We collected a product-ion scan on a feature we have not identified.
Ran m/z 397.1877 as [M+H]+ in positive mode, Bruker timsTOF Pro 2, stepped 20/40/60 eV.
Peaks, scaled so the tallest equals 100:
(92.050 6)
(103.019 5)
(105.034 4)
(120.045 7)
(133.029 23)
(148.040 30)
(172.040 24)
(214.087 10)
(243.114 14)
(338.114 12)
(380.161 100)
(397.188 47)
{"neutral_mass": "396.1798", "precursor_ion": "C21H25N4O4+", "fragments": "380.161 C21H22N3O4+, 243.114 C14H15N2O2+, 172.040 C10H6NO2+, 148.040 C8H6NO2+, 133.029 C8H5O2+", "neutral_losses": "H3N (ammonia) to 380.161", "diagnostic_ions": "105.034 = benzoyl", "formula": "C21H24N4O4", "rdbe": "12", "groups": "amide; benzene ring; pyrrolidine", "smiles": "n1oc(C(=O)N2CC3CN(C(=O)c4cccc(C(N)=O)c4)CC3C2)cc1C(C)C"}
